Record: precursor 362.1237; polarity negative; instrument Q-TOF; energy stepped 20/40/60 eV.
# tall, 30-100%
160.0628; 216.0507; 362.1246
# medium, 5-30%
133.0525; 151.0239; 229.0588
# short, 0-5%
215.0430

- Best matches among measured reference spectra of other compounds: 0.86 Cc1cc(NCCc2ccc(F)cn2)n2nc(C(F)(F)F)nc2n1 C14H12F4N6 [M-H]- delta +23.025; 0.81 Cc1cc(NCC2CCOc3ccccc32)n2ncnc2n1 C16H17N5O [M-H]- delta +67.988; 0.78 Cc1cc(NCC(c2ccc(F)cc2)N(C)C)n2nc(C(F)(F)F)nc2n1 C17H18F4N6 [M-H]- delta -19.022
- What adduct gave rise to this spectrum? [M-H]-
- Exact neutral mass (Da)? 363.1307
- State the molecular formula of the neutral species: C17H16F3N5O
- Precursor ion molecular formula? C17H15F3N5O-
- Product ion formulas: 216.0507 C7H5F3N5-; 160.0628 C7H6N5-; 133.0525 C6H5N4-
- Structural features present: benzene ring; pyrimidine; trifluoromethyl
- Canonical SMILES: Cc1cc(NCC2CCOc3ccccc32)n2nc(C(F)(F)F)nc2n1
